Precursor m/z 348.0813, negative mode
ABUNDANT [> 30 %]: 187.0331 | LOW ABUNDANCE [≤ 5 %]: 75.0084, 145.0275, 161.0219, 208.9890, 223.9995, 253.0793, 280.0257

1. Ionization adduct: [M-H]-
2. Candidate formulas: C19H15N3O2S (+0.2 ppm), C14H18F2NO5P (-1.4 ppm), C16H16FN3O3S (-3.0 ppm), C13H18Cl2FN5O (+3.8 ppm), C11H19F3NO6P (-4.7 ppm); 49 CHNOPSFCl formulas within 5 ppm
3. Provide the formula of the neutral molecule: C19H15N3O2S
4. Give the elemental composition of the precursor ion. C19H14N3O2S-
5. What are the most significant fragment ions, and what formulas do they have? 187.0331 C10H7N2S-
6. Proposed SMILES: Cc1cccc2sc(N(Cc3ccccc3)C(=O)c3ccno3)nc12
7. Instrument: Orbitrap ID-X
8. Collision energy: 45% (normalized)
